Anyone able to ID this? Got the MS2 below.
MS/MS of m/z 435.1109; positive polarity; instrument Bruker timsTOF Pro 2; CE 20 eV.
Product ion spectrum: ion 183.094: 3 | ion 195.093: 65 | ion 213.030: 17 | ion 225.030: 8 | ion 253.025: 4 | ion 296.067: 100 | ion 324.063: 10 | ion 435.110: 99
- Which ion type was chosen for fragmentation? [M+H]+
- Which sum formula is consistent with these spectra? C20H17F3N4O2S
- Putative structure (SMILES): CN(CC(=O)Nc1cccc(F)c1)CC(=O)Nc1nc(-c2cc(F)ccc2F)cs1
